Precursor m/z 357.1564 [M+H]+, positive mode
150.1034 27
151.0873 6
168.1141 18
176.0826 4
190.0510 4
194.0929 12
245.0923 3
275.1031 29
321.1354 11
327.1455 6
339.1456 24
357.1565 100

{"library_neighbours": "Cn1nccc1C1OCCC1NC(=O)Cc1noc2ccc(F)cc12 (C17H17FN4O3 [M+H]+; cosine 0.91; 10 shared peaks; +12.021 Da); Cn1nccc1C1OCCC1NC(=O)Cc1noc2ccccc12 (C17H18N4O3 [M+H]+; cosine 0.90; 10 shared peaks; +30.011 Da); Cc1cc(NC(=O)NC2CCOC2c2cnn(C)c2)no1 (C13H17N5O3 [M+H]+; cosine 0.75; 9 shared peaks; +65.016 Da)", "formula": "C18H20N4O4", "precursor_ion": "C18H21N4O4+", "neutral_losses": "H2O (water) to 339.1456; CH2O (formaldehyde) to 327.1455; H4O2 (two waters) to 321.1354", "smiles": "COc1ccc2onc(CC(=O)NC3CCOC3c3ccnn3C)c2c1", "instrument": "Bruker timsTOF Pro 2", "collision_energy": "20 eV", "ccs": "185.7"}
